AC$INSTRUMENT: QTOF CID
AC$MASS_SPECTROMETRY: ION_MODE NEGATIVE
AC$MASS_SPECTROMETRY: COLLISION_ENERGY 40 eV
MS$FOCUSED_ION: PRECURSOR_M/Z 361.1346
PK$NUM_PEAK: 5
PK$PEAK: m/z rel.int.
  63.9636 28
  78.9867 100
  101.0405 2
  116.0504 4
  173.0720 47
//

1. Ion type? [M-H]-
2. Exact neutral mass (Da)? 362.1413
3. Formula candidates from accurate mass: C17H22N4O3S (+1.7 ppm), C14H29ClF2N2S2 (-2.8 ppm), C20H18F4N2 (+3.5 ppm), C13H26Cl2F2N4O (-9.1 ppm); 92 CHNOPSFCl formulas within 10 ppm
4. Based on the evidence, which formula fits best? C17H22N4O3S
5. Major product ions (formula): 78.9867 CH3O2S-, 63.9636 O2S-
6. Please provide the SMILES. CS(=O)(=O)C1CCCCC1NC(=O)Cn1cc(-c2ccccc2)nn1
